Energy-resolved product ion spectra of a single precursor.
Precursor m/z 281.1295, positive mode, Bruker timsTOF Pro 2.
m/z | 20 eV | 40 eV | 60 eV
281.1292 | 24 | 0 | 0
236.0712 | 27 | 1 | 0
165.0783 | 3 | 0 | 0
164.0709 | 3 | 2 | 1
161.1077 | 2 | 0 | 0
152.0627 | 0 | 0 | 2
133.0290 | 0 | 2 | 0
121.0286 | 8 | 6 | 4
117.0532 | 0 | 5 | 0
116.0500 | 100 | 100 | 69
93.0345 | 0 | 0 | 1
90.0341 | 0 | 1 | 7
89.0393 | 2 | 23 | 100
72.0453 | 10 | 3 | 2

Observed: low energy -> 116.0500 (C8H6N+) base peak; high energy -> 89.0393 (C7H5+) base peak.
1. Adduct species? [M+H]+
2. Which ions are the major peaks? 236.0712 C15H10NO2+, 116.0500 C8H6N+, 89.0393 C7H5+, 72.0453 C3H6NO+
3. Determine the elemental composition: C17H16N2O2
4. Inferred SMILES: CN(C)C(=O)c1ccccc1OCc1ccc(C#N)cc1
